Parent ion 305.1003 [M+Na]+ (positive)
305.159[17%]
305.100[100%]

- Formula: C14H18O6
- Instrument: Orbitrap ID-X
- Energy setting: NCE 30%
